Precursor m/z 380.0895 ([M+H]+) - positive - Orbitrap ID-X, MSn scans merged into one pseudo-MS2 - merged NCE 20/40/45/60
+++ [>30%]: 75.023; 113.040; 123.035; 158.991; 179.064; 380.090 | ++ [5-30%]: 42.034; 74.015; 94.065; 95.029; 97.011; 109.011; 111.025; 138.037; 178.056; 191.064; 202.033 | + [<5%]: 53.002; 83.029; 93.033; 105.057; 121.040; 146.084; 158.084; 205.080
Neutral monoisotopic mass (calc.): 379.0824. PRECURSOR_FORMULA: C17H19FN3O2S2+. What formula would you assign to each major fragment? 202.033 C8H9FNO2S+, 191.064 C10H11N2S+, 179.064 C9H11N2S+, 158.991 C6H4FO2S+, 138.037 C7H8NS+, 97.011 C5H5S+, 95.029 C6H4F+, 75.023 C6H3+. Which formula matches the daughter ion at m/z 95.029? C6H4F+. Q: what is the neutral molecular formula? C17H18FN3O2S2. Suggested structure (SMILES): Cc1nn(CCNS(=O)(=O)c2ccccc2F)c(C)c1-c1cccs1.
